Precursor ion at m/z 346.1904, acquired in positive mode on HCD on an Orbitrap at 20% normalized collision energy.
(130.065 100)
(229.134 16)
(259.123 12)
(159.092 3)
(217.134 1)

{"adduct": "[M+H]+", "candidate_formulas": "C17H23F4N3 (+0.9 ppm), C11H25F2N5O5 (+2.2 ppm), C22H23N3O (-2.9 ppm); 17 CHNOPSFCl formulas within 5 ppm", "formula": "C22H23N3O", "precursor_ion": "C22H24N3O+", "fragments": "259.123 C18H15N2+, 229.134 C14H17N2O+, 130.065 C9H8N+", "groups": "amide; benzene ring; indole", "smiles": "c1ccc2[nH]ccc2c1CN(Cc1cccc2[nH]ccc12)C(=O)CCC"}
